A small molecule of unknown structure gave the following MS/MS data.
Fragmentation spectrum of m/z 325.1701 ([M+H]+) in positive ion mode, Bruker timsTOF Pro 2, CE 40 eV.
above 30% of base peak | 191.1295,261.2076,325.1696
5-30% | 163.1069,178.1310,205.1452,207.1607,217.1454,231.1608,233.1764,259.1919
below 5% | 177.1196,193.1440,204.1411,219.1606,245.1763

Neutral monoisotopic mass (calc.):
324.1620
Which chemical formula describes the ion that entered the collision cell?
C15H25N4O2S+
Top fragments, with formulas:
261.2076 C15H25N4+, 259.1919 C15H23N4+, 231.1608 C13H19N4+, 205.1452 C11H17N4+, 191.1295 C10H15N4+
Formula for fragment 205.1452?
C11H17N4+
From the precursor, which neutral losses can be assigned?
O2S (sulfur dioxide) to 261.2076
So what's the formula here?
C15H24N4O2S
Index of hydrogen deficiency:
6
Functional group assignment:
aniline nitrogen, piperidine, pyrimidine
Structure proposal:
CC1CCN(c2cc(N3CCCCC3)ncn2)CCS1(=O)=O
Compound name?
7-methyl-4-[6-(piperidin-1-yl)pyrimidin-4-yl]-1lambda6,4-thiazepane-1,1-dione
